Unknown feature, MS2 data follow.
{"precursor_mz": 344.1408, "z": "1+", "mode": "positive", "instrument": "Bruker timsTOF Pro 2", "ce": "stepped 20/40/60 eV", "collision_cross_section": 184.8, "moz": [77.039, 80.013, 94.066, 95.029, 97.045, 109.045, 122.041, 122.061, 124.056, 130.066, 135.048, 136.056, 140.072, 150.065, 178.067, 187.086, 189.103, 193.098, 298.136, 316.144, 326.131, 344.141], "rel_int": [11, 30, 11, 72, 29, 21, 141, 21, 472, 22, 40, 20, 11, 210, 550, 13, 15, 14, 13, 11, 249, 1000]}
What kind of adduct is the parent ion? [M+H]+
Neutral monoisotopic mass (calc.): 343.1332
Precursor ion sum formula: C18H19FN3O3+
Neutral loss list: H2O (water) to 326.131
Give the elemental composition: C18H18FN3O3
Give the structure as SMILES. O=C(NC1CCN(c2ccc(F)cc2)C1=O)c1onc2c1CCCC2
